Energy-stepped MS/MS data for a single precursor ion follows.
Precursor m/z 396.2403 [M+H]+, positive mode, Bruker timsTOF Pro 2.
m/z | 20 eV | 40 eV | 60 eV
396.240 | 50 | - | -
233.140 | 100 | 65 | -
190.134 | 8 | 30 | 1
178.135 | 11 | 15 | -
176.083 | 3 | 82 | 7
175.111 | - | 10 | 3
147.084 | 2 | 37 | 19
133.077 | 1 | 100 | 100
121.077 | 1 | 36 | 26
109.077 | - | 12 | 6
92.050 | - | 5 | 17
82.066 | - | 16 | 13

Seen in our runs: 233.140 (C12H17N4O+) tops the low-energy scan, 133.077 (C8H9N2+) tops the high-energy scan.
1. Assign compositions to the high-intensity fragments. 233.140 C12H17N4O+, 190.134 C11H16N3+, 178.135 C10H16N3+, 176.083 C9H10N3O+, 133.077 C8H9N2+, 121.077 C7H9N2+, 109.077 C6H9N2+, 92.050 C6H6N+
2. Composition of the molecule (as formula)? C22H29N5O2
3. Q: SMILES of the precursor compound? COc1cccc2c1CCC2NC(=O)NCc1cccnc1N1CCN(C)CC1
